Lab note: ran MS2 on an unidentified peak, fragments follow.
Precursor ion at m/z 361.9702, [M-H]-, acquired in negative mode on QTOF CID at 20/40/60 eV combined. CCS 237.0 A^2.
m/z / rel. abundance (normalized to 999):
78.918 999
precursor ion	C12H13BrNO5S-
fragments	78.918 Br-
formula	C12H14BrNO5S
smiles	CCOC1CN(S(=O)(=O)c2ccc(C(=O)O)c(Br)c2)C1
